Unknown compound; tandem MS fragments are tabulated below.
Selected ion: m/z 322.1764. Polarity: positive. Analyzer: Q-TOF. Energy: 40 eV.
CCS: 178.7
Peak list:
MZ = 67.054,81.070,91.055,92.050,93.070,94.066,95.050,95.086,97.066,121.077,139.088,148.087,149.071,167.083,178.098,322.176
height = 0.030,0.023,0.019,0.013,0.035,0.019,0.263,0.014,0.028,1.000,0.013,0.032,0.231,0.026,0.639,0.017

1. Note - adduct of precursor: [M+H]+
2. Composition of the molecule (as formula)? C16H23N3O4
3. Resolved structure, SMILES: CN(C)c1ccnc(C(=O)NCC(C(=O)O)C2CCOCC2)c1
